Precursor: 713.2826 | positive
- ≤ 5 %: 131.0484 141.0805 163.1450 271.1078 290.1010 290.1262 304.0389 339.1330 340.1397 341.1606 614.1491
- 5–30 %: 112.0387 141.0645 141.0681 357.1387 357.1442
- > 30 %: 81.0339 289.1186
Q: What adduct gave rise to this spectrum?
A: [2M+H]+
Q: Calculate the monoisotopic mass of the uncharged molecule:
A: 356.1372
Q: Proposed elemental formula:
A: C19H20N2O5
Q: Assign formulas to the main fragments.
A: 357.1442 C19H21N2O5+, 289.1186 C15H17N2O4+, 141.0645 C6H9N2O2+, 112.0387 C5H6NO2+, 81.0339 C5H5O+
Q: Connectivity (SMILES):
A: O=C(O)CC(NC(=O)C1CC(=O)N(Cc2ccco2)C1)c1ccccc1
Q: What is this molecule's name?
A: 3-({1-[(furan-2-yl)methyl]-5-oxopyrrolidin-3-yl}formamido)-3-phenylpropanoic acid
Q: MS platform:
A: Bruker timsTOF Pro 2
Q: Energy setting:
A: 40 eV
Q: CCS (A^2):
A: 270.4
